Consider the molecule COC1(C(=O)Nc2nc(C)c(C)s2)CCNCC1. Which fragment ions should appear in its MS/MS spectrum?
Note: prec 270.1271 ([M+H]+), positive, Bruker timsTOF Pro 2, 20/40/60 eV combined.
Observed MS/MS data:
238.101 -- 0.09 <C11H16N3OS+>, 209.075 -- 0.13 <C10H13N2OS+>, 155.028 -- 0.06 <C6H7N2OS+>, 141.049 -- 1.00 <C6H9N2S+>, 129.049 -- 0.07 <C5H9N2S+>, 114.038 -- 0.06 <C5H8NS+>, 110.060 -- 0.70 <C6H8NO+>, 98.061 -- 0.03 <C5H8NO+>, 87.027 -- 0.06, 83.050 -- 0.08 <C5H7O+>, 82.066 -- 0.06 <C5H8N+>, 80.050 -- 0.03 <C5H6N+>
Ion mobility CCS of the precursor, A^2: 165.1
